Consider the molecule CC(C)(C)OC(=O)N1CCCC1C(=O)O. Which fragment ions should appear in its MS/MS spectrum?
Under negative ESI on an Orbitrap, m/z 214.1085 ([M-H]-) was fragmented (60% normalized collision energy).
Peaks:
40.0187, 356 (C2H2N-); 57.0339, 593; 114.0550, 1000
